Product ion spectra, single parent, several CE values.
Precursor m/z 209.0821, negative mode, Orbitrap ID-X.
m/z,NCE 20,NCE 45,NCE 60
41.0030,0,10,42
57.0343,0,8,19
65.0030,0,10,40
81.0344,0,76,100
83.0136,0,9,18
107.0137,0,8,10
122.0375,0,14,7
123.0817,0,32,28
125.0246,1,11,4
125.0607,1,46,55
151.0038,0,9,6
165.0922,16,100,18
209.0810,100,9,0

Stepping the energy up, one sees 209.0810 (C11H13O4-) lose its lead to 81.0344 (C5H5O-).
1. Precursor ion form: [M-H]-
2. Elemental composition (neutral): C11H14O4
3. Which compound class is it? Organic oxygen compounds > Organooxygen compounds > Carbonyl compounds
4. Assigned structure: C(C)(C)CC(=O)c1c(O)cc(O)cc1O
5. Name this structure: phlorisovalerophenone
